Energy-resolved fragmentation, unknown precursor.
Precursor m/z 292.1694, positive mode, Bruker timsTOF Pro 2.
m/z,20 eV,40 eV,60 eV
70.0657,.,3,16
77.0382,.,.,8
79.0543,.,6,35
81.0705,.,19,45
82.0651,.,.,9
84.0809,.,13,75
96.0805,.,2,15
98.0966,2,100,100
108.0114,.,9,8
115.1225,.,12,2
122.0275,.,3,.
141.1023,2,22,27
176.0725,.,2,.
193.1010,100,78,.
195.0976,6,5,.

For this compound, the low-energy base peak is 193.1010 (C7H17N2O2S+) and the high-energy base peak is 98.0966 (C6H12N+).
What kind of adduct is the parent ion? [M+H]+
Which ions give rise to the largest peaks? 193.1010 C7H17N2O2S+; 141.1023 C7H13N2O+; 115.1225 C6H15N2+; 98.0966 C6H12N+; 96.0805 C6H10N+; 84.0809 C5H10N+; 81.0705 C6H9+; 79.0543 C6H7+
What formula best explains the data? C12H25N3O3S
Proposed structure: CCC(C)NC(=O)N1CCCCC1CNS(C)(=O)=O
Compound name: N-(butan-2-yl)-2-(methanesulfonamidomethyl)piperidine-1-carboxamide
